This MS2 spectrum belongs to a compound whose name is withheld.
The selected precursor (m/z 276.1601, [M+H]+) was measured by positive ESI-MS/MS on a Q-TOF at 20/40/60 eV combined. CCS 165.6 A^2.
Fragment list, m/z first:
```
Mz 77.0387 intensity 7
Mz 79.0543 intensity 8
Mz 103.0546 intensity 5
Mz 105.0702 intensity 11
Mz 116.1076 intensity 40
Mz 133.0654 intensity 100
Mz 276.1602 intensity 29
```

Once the [M+H]+ adduct is accounted for, M = 276.1601 - 1.0073 = 275.1528 Da.
10 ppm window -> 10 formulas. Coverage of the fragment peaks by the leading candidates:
C9H21N7OS 0.0 ppm, 38%
C16H21NO3 +2.5 ppm, 100%
C10H22N5O2P +6.2 ppm, 38%
C9H18FN7O2 +8.1 ppm, 38%
The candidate C16H21NO3 wins on explained fragment intensity; error +2.5 ppm, RDBE 7.
Fragment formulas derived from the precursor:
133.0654 C9H9O+, loss of C7H13NO2
116.1076 C6H14NO+, loss of C10H8O2
105.0702 C8H9+, loss of C8H13NO3
103.0546 C8H7+, loss of C8H15NO3
79.0543 C6H7+, loss of C10H15NO3
77.0387 C6H5+, loss of C10H17NO3; phenyl
Candidate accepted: CC1CN(C(=O)Cc2ccc3c(c2)CCO3)C(C)CO1, C16H21NO3.
